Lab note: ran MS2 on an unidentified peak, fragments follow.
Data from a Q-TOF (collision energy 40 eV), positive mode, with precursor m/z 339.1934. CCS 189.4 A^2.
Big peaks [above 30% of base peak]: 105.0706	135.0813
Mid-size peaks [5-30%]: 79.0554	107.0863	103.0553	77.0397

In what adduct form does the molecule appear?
[M+H]+
How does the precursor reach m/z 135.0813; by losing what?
C9H12N6
What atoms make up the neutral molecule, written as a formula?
C18H22N6O
Suggested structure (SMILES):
COc1ccc(C)cc1CN1CCN(c2ccc3nncn3n2)CC1
